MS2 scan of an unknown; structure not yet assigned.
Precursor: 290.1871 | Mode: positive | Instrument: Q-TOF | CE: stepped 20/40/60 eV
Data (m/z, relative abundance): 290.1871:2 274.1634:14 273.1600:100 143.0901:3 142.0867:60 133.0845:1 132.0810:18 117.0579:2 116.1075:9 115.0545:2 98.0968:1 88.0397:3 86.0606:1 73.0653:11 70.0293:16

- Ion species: [M+H]+
- What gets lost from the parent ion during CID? H3N (ammonia) to 273.1600
- Formula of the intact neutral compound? C16H23N3O2
- Molecular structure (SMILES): CC1(C)CN(C(=O)NC2Cc3ccccc3C2N)CCO1
- Which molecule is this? N-[(1R,2R)-1-amino-2,3-dihydro-1H-inden-2-yl]-2,2-dimethylmorpholine-4-carboxamide
